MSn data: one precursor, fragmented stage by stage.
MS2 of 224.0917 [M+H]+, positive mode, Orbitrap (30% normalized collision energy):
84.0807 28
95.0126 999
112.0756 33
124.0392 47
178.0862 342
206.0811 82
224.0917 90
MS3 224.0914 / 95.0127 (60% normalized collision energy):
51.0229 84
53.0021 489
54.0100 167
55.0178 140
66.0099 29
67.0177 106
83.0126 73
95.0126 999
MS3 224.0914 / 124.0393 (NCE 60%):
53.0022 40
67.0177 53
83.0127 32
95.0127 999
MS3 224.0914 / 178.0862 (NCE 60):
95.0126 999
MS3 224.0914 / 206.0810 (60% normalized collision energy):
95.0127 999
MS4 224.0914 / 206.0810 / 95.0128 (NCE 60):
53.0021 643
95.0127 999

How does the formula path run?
C11H14NO4+, minus C6H11NO2 gives C5H3O2+
C11H14NO4+, minus C5H8O2 gives C6H6NO2+
C11H14NO4+, minus CH2O2 gives C10H12NO2+
C11H14NO4+, minus H2O gives C11H12NO3+, minus C6H9NO gives C5H3O2+
FORMULA	C11H13NO4
SMILES	C1(C(=O)O)CCN(C(=O)c2ccco2)CC1
